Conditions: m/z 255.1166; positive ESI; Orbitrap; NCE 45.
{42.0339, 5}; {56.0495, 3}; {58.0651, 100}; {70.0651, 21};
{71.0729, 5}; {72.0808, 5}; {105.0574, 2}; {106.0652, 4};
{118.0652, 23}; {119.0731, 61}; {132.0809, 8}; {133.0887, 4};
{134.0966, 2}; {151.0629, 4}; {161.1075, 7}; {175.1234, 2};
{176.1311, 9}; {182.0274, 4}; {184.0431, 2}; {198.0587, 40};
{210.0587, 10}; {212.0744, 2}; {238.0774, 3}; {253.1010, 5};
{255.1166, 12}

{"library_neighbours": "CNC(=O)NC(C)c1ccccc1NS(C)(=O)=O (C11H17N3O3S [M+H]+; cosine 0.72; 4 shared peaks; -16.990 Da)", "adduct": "[M+H]+", "neutral_mass": "254.1089", "candidate_formulas": "C12H15F5 (-0.3 ppm), C10H12F2N6 (+0.7 ppm), C12H18N2O2S (+1.7 ppm), C11H20ClFO3 (+3.2 ppm); 9 CHNOPSFCl formulas within 5 ppm", "formula": "C12H18N2O2S", "fragments": "198.0587 C9H12NO2S+; 119.0731 C8H9N+; 118.0652 C8H8N+; 70.0651 C4H8N+; 58.0651 C3H8N+", "groups": "sulfone; tertiary amine; aniline nitrogen; benzene ring; piperazine", "smiles": "CN1CCN(c2ccc(S(C)(=O)=O)cc2)CC1"}
